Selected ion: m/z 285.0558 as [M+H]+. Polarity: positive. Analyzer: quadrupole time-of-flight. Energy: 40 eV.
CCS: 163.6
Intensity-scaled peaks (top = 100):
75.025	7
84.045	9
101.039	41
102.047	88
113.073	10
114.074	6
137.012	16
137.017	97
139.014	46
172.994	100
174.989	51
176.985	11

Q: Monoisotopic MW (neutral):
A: 284.0483
Q: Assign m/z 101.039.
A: C8H5+
Q: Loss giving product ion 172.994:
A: C5H8N2O
Q: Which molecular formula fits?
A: C13H14Cl2N2O
Q: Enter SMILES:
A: N(Cc1cc(C)on1)C(C)c1ccc(Cl)cc1Cl
